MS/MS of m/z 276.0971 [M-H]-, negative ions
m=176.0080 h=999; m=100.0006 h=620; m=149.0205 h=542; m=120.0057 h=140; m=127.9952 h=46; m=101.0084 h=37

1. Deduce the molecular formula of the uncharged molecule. C11H14F3N3O2
2. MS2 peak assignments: 176.0080 C5HF3N3O-; 120.0057 C4HF3N-
3. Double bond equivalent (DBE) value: 5
4. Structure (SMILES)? Cn1nc(NC(=O)C2CCOCC2)cc1C(F)(F)F
5. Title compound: N-[1-methyl-5-(trifluoromethyl)-1H-pyrazol-3-yl]oxane-4-carboxamide
6. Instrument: Bruker timsTOF Pro 2
7. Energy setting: 60 eV
8. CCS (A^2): 161.9
